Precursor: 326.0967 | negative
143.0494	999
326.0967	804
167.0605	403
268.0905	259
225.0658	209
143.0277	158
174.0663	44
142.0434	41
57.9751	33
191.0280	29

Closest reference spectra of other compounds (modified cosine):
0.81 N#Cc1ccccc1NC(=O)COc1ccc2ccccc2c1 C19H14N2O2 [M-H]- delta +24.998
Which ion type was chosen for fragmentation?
[M-H]-
Formulas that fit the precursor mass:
C17H17N3O2S (-0.5 ppm), C19H18ClNO2 (+4.2 ppm), C12H12F3N7O (-4.8 ppm); 29 CHNOPSFCl formulas within 5 ppm
State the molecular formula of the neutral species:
C17H17N3O2S
Functional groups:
amide, benzene ring
Structure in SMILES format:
CC(C)c1nnc(NC(=O)COc2ccc3ccccc3c2)s1
Which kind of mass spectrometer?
Orbitrap ID-X
Collision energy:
NCE 20/30/60 merged
